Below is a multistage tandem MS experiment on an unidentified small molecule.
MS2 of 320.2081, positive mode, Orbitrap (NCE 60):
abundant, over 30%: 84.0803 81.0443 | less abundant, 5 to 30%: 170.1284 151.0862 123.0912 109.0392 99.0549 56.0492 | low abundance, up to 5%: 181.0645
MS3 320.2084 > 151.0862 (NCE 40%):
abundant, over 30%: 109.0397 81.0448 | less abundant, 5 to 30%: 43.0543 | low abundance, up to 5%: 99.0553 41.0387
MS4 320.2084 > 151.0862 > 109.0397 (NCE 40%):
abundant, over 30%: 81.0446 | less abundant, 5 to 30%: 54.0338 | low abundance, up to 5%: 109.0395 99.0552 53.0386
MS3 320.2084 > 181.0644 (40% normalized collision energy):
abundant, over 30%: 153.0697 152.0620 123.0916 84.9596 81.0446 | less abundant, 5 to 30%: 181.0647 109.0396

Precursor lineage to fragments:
C16H26N5O2+ -(C8H15N3O)-> C8H11N2O+ -(C3H6)-> C5H5N2O+
{"adduct": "[M+H]+", "formula": "C16H25N5O2", "smiles": "CC(C)n1ccc(CC(=O)N2CCCC(N3CCNC3=O)C2)n1"}
